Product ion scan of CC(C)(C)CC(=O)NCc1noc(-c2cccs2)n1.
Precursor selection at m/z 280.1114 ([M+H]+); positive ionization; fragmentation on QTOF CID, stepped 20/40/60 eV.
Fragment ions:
[71.085,6] = C5H11+
[99.081,23] = C6H11O+
[110.991,16]
[182.039,100] = C7H8N3OS+
[184.037,6]
[280.111,3] = C13H18N3O2S+
